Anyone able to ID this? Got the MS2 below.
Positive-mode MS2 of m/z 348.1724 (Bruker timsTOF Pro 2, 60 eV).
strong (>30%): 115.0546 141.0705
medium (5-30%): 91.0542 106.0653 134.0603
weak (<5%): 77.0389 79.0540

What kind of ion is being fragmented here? [M+H]+
Which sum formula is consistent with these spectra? C21H21N3O2
Substructures: amide, urea, benzene ring
Suggested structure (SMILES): CN(Cc1cccc(C(N)=O)c1)C(=O)NCc1ccc2ccccc2c1
